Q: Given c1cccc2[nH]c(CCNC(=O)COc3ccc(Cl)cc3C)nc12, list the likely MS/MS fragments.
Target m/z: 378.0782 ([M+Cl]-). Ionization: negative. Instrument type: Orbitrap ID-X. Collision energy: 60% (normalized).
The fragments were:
+++ [> 30 %] at m/z 141.0104 [C7H6ClO-]	131.0607 [C8H7N2-]	160.0871 [C9H10N3-].
++ [5–30 %] at m/z 140.0264 [C7H7ClN-]	198.0317	143.0607 [C9H7N2-].
+ [≤ 5 %] at m/z 172.0871 [C10H10N3-]	145.0399	170.0715 [C10H8N3-]	145.0764 [C9H9N2-]	284.0950 [C16H15ClN3-]	41.9980 [CNO-].
